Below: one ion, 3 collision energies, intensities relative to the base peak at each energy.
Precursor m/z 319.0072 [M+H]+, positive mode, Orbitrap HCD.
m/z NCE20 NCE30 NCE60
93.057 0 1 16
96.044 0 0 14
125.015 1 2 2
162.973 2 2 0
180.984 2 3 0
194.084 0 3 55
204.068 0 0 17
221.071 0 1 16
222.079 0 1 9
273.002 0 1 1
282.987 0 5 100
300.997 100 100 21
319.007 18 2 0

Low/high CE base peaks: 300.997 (C14H10BrN2O+) / 282.987 (C14H8BrN2+).
Fragment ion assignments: 300.997 C14H10BrN2O+; 282.987 C14H8BrN2+; 221.071 C14H9N2O+; 204.068 C14H8N2+; 194.084 C13H10N2+; 93.057 C6H7N+. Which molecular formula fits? C14H11BrN2O2. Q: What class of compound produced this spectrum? Indoles and derivatives / Indolines. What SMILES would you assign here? O=C1Nc2ccc(Br)cc2C1(O)Cc1ccccn1.
